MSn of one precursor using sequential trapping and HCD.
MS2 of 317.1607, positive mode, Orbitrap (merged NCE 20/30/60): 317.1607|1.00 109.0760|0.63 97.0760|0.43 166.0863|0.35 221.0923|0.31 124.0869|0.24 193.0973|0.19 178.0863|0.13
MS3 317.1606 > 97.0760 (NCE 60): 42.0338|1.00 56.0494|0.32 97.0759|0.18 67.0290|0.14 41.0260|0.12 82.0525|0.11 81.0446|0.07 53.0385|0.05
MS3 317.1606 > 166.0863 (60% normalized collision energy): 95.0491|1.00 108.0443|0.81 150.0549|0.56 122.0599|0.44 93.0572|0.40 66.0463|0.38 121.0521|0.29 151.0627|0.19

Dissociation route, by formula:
C16H21N4O3+ -(C11H12N2O3)-> C5H9N2+
C16H21N4O3+ -(C7H9N3O)-> C9H12NO2+
1. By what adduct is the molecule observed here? [M+H]+
2. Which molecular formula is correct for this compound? C16H20N4O3
3. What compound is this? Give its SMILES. COc1ccc(C=NNC(=O)Cn2nc(C)cc2C)c(OC)c1
